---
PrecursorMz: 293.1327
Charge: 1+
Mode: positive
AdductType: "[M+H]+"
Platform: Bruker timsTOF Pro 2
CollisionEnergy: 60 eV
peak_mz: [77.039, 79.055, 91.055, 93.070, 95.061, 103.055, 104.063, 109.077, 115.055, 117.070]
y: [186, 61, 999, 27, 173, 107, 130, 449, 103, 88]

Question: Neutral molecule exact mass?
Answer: 292.1245
Question: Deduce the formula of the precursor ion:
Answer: C15H21N2O2S+
Question: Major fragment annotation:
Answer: 109.077 C6H9N2+, 104.063 C8H8+, 95.061 C5H7N2+, 91.055 C7H7+, 77.039 C6H5+
Question: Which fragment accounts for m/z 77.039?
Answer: C6H5+
Question: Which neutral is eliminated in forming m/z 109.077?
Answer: C9H12O2S
Question: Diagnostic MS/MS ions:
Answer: 91.055 = benzyl/tropylium; 77.039 = phenyl
Question: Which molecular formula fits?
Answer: C15H20N2O2S
Question: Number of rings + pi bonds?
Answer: 7
Question: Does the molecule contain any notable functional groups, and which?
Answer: benzene ring; imidazole
Question: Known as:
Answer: 2-ethyl-4-methyl-1-[4-(propan-2-yl)benzenesulfonyl]-1H-imidazole
Question: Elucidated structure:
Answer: CCc1nc(C)cn1S(=O)(=O)c1ccc(C(C)C)cc1
